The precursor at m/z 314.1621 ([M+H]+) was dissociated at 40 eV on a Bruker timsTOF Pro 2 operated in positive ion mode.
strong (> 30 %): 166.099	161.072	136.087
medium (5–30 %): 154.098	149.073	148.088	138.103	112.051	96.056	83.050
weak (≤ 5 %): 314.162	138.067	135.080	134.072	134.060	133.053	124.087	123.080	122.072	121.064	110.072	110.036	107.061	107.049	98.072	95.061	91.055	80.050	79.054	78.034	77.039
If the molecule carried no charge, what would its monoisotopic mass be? 313.1539. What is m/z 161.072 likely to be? C9H9N2O+. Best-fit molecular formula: C16H19N5O2. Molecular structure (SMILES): c1c(C)ccc2oc(NCC3CCOC3c3nnc(C)[nH]3)nc12. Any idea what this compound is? 5-methyl-N-{[(2S,3S)-2-(5-methyl-4H-1,2,4-triazol-3-yl)oxolan-3-yl]methyl}-1,3-benzoxazol-2-amine.
